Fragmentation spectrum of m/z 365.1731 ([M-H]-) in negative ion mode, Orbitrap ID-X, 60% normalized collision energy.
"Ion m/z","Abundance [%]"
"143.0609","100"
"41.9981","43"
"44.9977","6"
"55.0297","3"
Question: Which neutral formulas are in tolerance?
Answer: C19H22N6O2 (-0.1 ppm), C17H31ClO6 (-1.5 ppm), C14H23ClN10 (+2.2 ppm); 30 CHNOPSFCl formulas within 5 ppm
Question: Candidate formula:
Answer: C19H22N6O2
Question: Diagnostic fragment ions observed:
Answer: 41.9981 = cyanate
Question: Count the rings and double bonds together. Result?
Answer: 12
Question: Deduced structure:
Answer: C1C(Cn2ccnc2-c2ccccc2)CC(O)C1NC(=O)c1ncnn1C
